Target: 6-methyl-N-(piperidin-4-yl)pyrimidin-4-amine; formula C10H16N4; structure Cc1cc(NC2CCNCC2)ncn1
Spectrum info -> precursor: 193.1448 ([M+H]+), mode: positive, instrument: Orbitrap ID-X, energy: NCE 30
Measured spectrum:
-----
110.0709 , 1000 C5H8N3+;
84.0804 , 559 C5H10N+;
193.1448 , 363 C10H17N4+;
56.0492 , 116 C3H6N+;
55.0540 , 56 C4H7+;
112.0866 , 30;
95.0600 , 28 C5H7N2+
-----
